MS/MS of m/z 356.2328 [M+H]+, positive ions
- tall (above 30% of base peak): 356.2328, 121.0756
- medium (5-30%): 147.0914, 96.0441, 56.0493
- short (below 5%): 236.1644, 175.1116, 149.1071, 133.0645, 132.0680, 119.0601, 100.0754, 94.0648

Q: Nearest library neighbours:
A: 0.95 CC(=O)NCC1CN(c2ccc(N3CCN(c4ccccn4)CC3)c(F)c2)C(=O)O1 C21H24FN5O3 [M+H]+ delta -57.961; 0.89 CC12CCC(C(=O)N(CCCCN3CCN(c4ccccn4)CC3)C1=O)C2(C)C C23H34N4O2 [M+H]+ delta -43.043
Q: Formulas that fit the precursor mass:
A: C11H27F2N9O2 (-0.2 ppm), C13H33N5O4S (+0.6 ppm), C16H30ClN7 (+1.1 ppm), C21H29N3O2 (-1.3 ppm), C14H34FN5S2 (+4.4 ppm); 15 CHNOPSFCl formulas within 5 ppm
Q: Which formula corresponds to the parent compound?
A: C21H29N3O2
Q: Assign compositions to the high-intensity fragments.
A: 147.0914 C9H11N2+; 121.0756 C7H9N2+; 96.0441 C5H6NO+; 56.0493 C3H6N+
Q: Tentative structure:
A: CCCc1ccc(OCC(O)CN2CCN(c3ccccn3)CC2)cc1
Q: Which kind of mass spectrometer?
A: Orbitrap ID-X
Q: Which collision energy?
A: merged NCE 20/30/45/60
